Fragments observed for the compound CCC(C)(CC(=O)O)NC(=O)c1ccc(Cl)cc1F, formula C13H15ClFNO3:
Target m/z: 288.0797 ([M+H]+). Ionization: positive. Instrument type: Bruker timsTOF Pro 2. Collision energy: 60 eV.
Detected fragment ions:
72.081 21 C4H10N+
73.065 25 C4H9O+
74.016 40
108.984 283 C6H2Cl+
128.991 583 C6H3ClF+
129.999 28 C6H4ClF+
156.002 31 C7H4ClFN+
156.986 999 C7H3ClFO+
CCS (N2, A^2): 160.0
